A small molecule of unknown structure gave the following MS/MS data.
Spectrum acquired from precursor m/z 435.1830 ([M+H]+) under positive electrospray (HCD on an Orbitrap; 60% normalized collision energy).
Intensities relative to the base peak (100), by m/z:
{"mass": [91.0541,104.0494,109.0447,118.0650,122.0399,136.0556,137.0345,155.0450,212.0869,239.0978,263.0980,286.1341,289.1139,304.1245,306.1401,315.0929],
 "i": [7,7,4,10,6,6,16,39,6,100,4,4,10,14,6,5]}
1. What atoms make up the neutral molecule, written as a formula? C24H23FN4O3
2. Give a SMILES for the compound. C1(=O)NC(C)=C(C(=O)OC(C)C)C(c2cn(-c3ccccc3)nc2-c2ccc(F)cc2)N1
